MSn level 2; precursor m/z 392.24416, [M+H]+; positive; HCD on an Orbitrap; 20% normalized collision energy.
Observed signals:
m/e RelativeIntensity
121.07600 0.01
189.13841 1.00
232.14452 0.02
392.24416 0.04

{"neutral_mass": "391.2372", "formula": "C23H29N5O", "precursor_ion": "C23H30N5O+", "fragments": "189.13841 C12H17N2+", "rdbe": "12", "groups": "nitrile, urea, benzene ring, pyrazole", "smiles": "CC(C)(C#N)c1ccc(NC(=O)NC2CCCc3cn(C4CCCC4)nc32)cc1"}
